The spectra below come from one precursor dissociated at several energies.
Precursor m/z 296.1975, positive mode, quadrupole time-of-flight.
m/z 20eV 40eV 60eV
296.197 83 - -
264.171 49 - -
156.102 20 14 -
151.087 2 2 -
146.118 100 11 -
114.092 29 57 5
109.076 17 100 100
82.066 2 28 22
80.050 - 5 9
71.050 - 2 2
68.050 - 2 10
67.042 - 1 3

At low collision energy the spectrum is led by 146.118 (C7H16NO2+); at high energy, 109.076 (C6H9N2+) takes over.
- In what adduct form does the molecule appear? [M+H]+
- What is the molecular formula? C15H25N3O3
- Inferred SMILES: COCC1CC(OC)CN1C(=O)CCc1c(C)n[nH]c1C
